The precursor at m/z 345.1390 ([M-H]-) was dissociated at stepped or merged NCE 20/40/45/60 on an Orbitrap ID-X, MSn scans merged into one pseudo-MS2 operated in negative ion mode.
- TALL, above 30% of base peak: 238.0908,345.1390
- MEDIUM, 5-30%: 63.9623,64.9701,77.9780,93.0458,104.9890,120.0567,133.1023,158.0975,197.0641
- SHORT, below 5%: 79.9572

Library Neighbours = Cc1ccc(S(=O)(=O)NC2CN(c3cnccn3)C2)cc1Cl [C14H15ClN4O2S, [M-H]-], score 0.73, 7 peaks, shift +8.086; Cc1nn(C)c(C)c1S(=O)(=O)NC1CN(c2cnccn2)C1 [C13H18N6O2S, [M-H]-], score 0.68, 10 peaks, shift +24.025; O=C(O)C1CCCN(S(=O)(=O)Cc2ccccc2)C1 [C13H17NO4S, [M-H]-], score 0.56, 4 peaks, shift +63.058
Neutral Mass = 346.1463
Formula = C17H22N4O2S
Precursor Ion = C17H21N4O2S-
Fragments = 238.0908 C12H16NO2S-, 197.0641 C10H13O2S-, 104.9890 C2H3NO2S-, 77.9780 CH2O2S-, 63.9623 O2S-
Smiles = Cc1cc(C)c(C)c(S(=O)(=O)NC2CN(c3cnccn3)C2)c1C
